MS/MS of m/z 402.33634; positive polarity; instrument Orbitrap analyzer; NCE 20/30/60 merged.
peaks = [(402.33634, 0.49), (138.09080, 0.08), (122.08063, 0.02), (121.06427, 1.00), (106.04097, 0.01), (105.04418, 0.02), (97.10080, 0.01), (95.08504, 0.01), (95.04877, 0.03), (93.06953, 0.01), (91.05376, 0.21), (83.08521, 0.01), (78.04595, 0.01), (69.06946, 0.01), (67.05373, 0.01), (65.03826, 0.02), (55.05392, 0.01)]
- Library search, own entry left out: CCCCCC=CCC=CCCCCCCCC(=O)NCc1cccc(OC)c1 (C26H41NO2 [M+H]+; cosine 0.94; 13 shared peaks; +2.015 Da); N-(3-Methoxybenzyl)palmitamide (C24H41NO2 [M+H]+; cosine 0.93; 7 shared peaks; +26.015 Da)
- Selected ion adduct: [M+H]+
- Best-fit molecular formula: C26H43NO2
- Formula, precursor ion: C26H44NO2+
- Superclass/class: Phenol ethers
- Propose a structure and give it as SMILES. CCCCCCCCC=CCCCCCCCC(=O)NCc1cccc(OC)c1
- Common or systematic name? (9Z)-N-[(3-Methoxyphenyl)methyl]-9-octadecenamide
- Occurrence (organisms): Lepidium meyenii
